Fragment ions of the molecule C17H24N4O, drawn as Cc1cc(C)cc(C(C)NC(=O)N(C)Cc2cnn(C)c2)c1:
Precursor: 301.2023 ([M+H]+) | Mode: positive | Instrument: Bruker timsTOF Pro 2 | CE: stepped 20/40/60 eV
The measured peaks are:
77.0393/4.8 [C6H5+] 79.0550/4.7 83.0610/30.5 [C4H7N2+] 91.0550/23.3 [C7H7+] 95.0609/53.3 [C5H7N2+] 103.0548/4.4 [C8H7+] 105.0704/38.5 [C8H9+] 115.0547/15.8 [C9H7+]
117.0704/18.0 [C9H9+] 118.0778/12.6 [C9H10+] 131.0860/19.5 [C10H11+] 133.1016/100.0 [C10H13+]
